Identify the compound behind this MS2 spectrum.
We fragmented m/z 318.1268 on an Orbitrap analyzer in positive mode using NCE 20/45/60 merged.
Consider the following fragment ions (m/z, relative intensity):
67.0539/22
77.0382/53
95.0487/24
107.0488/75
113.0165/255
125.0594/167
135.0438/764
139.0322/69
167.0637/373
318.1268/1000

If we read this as [M+H]+, the neutral should be 318.1268 - 1.0073 = 317.1195 Da.
Within 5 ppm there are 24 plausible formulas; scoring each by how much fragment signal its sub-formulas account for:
C15H21ClFNO3 +0.4 ppm, 100%
C16H19N3O2S -0.9 ppm, 100%
C14H21FNO4P +0.9 ppm, 100%
C10H22Cl2FN5O +3.1 ppm, 81%
C13H20FN3O3S -4.5 ppm, 100%
Result: C16H19N3O2S (-0.9 ppm, RDBE 9). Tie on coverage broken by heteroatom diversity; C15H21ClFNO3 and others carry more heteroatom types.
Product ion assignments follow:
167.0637 C8H11N2S+, loss of C8H9NO2
139.0322 C6H7N2S+, loss of C10H13NO2
135.0438 C8H7O2+, loss of C8H13N3S; methylenedioxybenzyl or methoxybenzoyl
113.0165 C4H5N2S+, loss of C12H15NO2
107.0488 C7H7O+, loss of C9H13N3OS
77.0382 C6H5+, loss of C10H15N3O2S; phenyl
Fragment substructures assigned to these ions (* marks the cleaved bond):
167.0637 *CC1CCCN1c1nccs1
139.0322 *CCCN(*)c1nccs1
135.0438 *C(=O)c1cccc(OC)c1
113.0165 *CN(*)c1nccs1
Note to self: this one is COc1cccc(C(=O)NCC2CCCN2c2nccs2)c1, C16H19N3O2S.
